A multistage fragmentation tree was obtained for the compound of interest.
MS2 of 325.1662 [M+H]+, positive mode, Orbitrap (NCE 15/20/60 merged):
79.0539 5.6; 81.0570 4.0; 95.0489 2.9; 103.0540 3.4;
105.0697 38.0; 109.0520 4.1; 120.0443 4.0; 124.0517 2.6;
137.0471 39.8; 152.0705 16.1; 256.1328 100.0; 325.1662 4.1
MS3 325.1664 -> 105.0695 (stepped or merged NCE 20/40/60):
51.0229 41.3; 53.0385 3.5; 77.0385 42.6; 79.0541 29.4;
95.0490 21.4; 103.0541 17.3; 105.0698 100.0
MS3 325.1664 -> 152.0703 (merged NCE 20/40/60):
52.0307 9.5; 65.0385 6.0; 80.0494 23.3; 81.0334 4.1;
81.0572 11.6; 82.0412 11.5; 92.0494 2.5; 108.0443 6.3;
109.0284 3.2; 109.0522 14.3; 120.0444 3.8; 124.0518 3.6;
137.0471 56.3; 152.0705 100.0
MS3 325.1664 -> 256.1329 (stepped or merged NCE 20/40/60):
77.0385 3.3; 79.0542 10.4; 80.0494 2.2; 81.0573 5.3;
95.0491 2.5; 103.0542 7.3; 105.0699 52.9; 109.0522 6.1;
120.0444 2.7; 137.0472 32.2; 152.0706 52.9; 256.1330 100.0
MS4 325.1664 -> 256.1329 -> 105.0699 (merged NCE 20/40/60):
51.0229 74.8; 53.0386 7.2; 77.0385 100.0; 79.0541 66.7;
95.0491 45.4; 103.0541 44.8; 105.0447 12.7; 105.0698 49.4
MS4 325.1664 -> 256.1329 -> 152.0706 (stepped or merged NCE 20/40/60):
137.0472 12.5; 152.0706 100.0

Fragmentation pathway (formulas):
C18H21N4O2+ -(C10H12N4O2)-> C8H9+
C18H21N4O2+ -(C10H11N3)-> C8H10NO2+
C18H21N4O2+ -(C2H3N3)-> C16H18NO2+ -(C8H9NO2)-> C8H9+
C18H21N4O2+ -(C2H3N3)-> C16H18NO2+ -(C8H8)-> C8H10NO2+
1. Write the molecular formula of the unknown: C18H20N4O2
2. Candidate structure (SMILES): COc1cc(CNn2cnnc2)ccc1OCCc1ccccc1
3. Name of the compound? N-[3-methoxy-4-(2-phenylethoxy)benzyl]-4H-1,2,4-triazol-4-amine
